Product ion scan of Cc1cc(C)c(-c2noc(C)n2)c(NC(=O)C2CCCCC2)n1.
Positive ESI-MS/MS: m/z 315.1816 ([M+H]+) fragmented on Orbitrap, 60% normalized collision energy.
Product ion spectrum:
{"mz": [55.0540, 83.0853, 163.0981, 205.1091, 148.0745, 187.0983],
 "intensity": [100, 88, 74, 2, 2, 2],
 "assignment": ["C4H7+", "C6H11+", "C8H11N4+", "C10H13N4O+", "", "C10H11N4+"]}
